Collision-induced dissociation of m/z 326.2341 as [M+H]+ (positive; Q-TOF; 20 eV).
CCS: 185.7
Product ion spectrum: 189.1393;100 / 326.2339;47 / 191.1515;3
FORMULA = C19H27N5
SMILES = c1(C(C)NCc2ccc(N3CCCCCC3)nc2)nccnc1C
